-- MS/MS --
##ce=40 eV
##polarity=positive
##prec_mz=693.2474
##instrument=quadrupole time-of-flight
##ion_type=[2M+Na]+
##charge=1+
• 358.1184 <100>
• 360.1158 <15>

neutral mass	335.1288
formula	C18H22ClNO3
rdbe	8
